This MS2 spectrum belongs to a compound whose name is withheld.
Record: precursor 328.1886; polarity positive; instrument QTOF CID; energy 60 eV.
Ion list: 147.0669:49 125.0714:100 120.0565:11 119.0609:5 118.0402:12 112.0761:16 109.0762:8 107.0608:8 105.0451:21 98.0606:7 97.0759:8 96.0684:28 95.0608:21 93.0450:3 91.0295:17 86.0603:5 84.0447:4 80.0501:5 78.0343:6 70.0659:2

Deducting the [M+H]+ adduct from the precursor gives 328.1886 - 1.0073 = 327.1813 Da.
32 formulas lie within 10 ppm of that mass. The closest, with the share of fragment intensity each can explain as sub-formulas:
C16H21N7O +1.7 ppm, 97%
C13H22FN7O2 -1.8 ppm, 97%
C14H26N5O2P -3.3 ppm, 97%
Tied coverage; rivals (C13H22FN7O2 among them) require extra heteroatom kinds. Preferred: C16H21N7O, +1.7 ppm, RDBE 10.
Annotated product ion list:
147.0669 C7H7N4+, loss of C9H15N3O
125.0714 C6H9N2O+, loss of C10H13N5
120.0565 C6H6N3+, loss of C10H16N4O
118.0402 C6H4N3+, loss of C10H18N4O
112.0761 C6H10NO+, loss of C10H12N6
105.0451 C6H5N2+, loss of C10H17N5O
96.0684 C5H8N2+, loss of C11H14N5O
95.0608 C5H7N2+, loss of C11H15N5O
91.0295 C5H3N2+, loss of C11H19N5O
Substructures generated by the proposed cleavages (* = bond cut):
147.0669 *CNc1nc(C)cc(C#N)n1
125.0714 *NCC1OCCN(C)C1*
120.0565 *c1nc(C)cc(C#N)n1
118.0402 *c1nc(C)cc(C#N)n1
Annotation: Cc1cc(C#N)nc(NCC2OCCN(C)C2c2ccnn2C)n1, C16H21N7O
